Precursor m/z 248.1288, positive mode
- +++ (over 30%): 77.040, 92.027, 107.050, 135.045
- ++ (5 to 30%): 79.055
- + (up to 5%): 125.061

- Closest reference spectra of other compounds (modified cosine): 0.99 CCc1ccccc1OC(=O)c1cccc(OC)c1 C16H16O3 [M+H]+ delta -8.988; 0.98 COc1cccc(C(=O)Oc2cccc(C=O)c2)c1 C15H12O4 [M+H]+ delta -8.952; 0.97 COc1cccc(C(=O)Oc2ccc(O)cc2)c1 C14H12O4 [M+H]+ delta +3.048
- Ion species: [M+H]+
- Exact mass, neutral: 247.1208
- Based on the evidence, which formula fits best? C14H17NO3
- Double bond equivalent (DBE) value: 7
- Which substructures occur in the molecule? amide; methoxy; benzene ring
- What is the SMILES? C=CC1OCCC1NC(=O)c1cccc(OC)c1
- Name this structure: rac-N-[(2R,3S)-2-ethenyloxolan-3-yl]-3-methoxybenzamide
- Instrument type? Bruker timsTOF Pro 2
- Collision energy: 40 eV
- Collision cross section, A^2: 155.5
